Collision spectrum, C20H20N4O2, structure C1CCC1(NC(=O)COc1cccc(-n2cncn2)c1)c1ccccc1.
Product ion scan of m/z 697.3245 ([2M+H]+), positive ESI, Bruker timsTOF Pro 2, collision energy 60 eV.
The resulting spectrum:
```
91.055   2 "C7H7+"
103.055   7 "C8H7+"
118.067   2 "C8H8N+"
120.081   2 "C8H10N+"
131.086   44 "C10H11+"
162.068   6 "C8H8N3O+"
192.076   2
219.090   24 "C10H11N4O2+"
321.134   21
349.166   100 "C20H21N4O2+"
```
CCS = 252.4
